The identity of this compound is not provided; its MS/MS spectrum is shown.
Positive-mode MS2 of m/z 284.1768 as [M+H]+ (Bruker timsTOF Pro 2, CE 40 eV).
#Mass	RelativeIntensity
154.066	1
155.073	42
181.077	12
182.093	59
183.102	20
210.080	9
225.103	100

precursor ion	C17H22N3O+
formula	C17H21N3O
smiles	CCN(C)C(=O)NC(C)c1ccc(-c2ccncc2)cc1
